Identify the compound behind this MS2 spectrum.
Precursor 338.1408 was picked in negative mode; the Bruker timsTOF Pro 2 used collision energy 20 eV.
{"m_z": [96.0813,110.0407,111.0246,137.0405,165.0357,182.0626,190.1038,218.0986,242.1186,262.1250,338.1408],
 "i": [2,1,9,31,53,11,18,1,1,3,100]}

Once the [M-H]- adduct is accounted for, M = 338.1408 + 1.0073 = 339.1481 Da.
Elemental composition C17H22FNO5 (-0.4 ppm, RDBE 7), picked from 47 formulas within 10 ppm.
Main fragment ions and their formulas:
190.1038 C12H13FN-, loss of C5H8O5
182.0626 C9H9FNO2-, loss of C8H12O3
165.0357 C9H6FO2-, loss of C8H15NO3
137.0405 C8H6FO-, loss of C9H15NO4
Observed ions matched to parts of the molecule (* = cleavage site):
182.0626 *N(*)C(=O)C(C)Oc1cccc(F)c1
165.0357 *C(=O)C(C)Oc1cccc(F)c1
137.0405 *C(C)Oc1cccc(F)c1
All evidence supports C17H22FNO5 with the connectivity COCC1(C(=O)O)CCN(C(=O)C(C)Oc2cccc(F)c2)CC1.
